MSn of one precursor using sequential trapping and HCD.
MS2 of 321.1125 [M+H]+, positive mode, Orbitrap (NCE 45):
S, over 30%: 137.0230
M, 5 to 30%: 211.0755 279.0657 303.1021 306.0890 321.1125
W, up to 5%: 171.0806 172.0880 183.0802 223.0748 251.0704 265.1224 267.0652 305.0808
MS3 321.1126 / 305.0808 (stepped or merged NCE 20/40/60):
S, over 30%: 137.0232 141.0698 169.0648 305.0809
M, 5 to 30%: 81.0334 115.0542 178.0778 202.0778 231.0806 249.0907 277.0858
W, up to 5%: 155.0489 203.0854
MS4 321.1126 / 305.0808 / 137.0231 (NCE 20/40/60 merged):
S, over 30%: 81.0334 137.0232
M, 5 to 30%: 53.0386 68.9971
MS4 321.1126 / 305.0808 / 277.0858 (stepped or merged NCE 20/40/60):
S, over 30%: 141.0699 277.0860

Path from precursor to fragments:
C20H17O4+, minus CH4 gives C19H13O4+, minus CO gives C18H13O3+
1. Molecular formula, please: C20H16O4
2. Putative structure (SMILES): CC1(C)C=Cc2cc(-c3coc4cc(O)ccc4c3=O)ccc2O1
3. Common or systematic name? Corylin
4. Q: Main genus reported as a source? Cullen
